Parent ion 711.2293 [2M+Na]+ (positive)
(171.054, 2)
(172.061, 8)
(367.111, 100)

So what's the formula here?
C18H20N2O3S
Which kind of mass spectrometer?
Bruker timsTOF Pro 2
CE:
stepped 20/40/60 eV
CCS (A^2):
259.6
